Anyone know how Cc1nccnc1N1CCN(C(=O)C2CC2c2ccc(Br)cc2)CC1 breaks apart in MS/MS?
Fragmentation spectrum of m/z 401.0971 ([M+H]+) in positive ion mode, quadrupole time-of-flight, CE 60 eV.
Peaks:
**high (above 30% of base peak)** 115.055, 116.062, 136.088, 144.057
**mid (5-30%)** 93.045
**low (below 5%)** 95.061, 109.077, 179.130
